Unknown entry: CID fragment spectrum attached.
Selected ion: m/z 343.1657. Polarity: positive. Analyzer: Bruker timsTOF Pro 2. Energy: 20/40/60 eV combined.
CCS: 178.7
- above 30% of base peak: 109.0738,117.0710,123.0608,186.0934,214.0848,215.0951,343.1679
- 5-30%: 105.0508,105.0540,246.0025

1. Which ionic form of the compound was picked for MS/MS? [M+H]+
2. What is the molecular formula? C19H22N2O4
3. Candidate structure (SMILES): C(=O)(O)C1CCCN(C(=O)CCCc2ncc(-c3ccccc3)o2)C1
